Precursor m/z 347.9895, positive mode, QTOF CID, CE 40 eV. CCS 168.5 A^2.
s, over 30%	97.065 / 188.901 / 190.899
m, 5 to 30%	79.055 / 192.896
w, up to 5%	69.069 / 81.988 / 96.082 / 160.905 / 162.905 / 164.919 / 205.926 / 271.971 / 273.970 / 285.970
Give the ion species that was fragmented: [M+H]+
Formula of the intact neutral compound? C12H14BrNO4S
What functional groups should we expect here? carboxylic acid, amide, thiophene, aryl bromide
Structure, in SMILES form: O=C(NCC1(C(=O)O)CCOCC1)c1csc(Br)c1
